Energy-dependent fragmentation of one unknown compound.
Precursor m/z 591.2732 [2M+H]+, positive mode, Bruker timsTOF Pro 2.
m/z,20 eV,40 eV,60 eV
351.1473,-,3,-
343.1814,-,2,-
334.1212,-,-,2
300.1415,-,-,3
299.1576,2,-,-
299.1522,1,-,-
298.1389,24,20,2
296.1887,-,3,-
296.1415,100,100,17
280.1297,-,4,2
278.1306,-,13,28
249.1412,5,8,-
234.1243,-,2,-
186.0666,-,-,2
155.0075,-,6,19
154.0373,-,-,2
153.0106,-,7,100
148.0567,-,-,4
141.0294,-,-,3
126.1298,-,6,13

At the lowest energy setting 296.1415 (C16H23ClNO2+) is the base peak; at the highest, 153.0106 (C8H6ClO+) is.
Q: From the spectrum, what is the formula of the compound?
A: C16H22ClNO2
Q: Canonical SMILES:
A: Cc1cc(C(=O)N2CCC(O)CC(C)(C)C2)ccc1Cl
